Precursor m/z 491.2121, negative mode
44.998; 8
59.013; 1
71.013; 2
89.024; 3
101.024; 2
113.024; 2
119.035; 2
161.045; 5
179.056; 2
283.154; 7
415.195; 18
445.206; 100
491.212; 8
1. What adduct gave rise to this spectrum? [M+HCOO]-
2. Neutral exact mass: 446.2152
3. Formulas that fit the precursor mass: C20H37F3O3S2 (+0.6 ppm), C21H34O10 (-2.9 ppm), C22H38O5S2 (-4.9 ppm); 78 CHNOPSFCl formulas within 5 ppm
4. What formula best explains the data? C21H34O10
5. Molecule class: Carbohydrates and carbohydrate conjugates
6. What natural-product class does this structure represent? Terpenoids / Sesquiterpenoids / Guaiane sesquiterpenoids
7. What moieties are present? lactone, ketone, alcohol, glycoside
8. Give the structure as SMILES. CC(=O)C1CC(C(C)(C)OC2OC(CO)C(O)C(O)C2O)CCC2(CO)OC(=O)CC12
9. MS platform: Orbitrap ID-X
10. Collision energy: NCE 20
